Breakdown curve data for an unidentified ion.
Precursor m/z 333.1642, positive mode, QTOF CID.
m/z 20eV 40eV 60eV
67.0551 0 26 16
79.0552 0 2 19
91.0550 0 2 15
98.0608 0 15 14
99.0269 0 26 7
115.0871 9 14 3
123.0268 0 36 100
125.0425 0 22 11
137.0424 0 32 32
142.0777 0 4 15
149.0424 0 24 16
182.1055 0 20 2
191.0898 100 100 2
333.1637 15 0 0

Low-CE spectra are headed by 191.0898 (C12H15S+); high-CE spectra are headed by 123.0268 (C7H7S+).
Which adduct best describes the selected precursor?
[M+H]+
MS2 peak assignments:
191.0898 C12H15S+; 182.1055 C9H14N2O2+; 149.0424 C9H9S+; 137.0424 C8H9S+; 125.0425 C7H9S+; 123.0268 C7H7S+; 115.0871 C5H11N2O+; 99.0269 C5H7S+
Which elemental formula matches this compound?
C18H24N2O2S
SMILES:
Cc1ccc(SC2(C(=O)NC3CCC(=O)NC3)CCCC2)cc1
